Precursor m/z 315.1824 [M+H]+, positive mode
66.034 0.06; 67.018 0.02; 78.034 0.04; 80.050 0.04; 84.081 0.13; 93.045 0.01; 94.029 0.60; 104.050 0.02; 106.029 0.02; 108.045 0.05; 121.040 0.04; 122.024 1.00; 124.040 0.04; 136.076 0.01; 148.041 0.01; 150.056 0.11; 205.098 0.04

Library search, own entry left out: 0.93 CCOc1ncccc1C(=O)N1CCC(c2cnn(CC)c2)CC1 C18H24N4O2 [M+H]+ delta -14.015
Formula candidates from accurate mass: C11H28Cl2N6 (-0.4 ppm), C9H24ClFN8O (+1.8 ppm), C17H22N4O2 (+2.7 ppm), C12H23ClN8 (+5.4 ppm), C10H19FN10O (+7.6 ppm); 27 CHNOPSFCl formulas within 10 ppm
What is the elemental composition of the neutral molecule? C17H22N4O2
Rings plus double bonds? 9
Which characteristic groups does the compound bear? amide; pyridine; pyrrolidine; pyrazole
SMILES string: CCOc1ncccc1C(=O)N1CCCC1Cn1cc(C)cn1
MS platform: Bruker timsTOF Pro 2
Collision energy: 60 eV
Collision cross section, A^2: 174.2
